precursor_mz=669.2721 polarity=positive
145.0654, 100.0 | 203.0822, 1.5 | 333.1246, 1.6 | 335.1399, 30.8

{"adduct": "[2M+H]+", "formula": "C20H18N2O3", "precursor_ion": "C40H37N4O6+", "fragments": "335.1399 C20H19N2O3+; 145.0654 C10H9O+", "smiles": "Cc1c(CNC(=O)C2CC(=O)Nc3ccccc32)oc2ccccc12", "instrument": "Bruker timsTOF Pro 2", "collision_energy": "20/40/60 eV combined", "ccs": "241.5"}
